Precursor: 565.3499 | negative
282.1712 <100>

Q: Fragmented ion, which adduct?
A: [2M-H]-
Q: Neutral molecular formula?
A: C15H25NO4
Q: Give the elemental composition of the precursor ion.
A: C30H49N2O8-
Q: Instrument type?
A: Bruker timsTOF Pro 2
Q: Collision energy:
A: 20 eV
Q: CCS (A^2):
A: 250.3
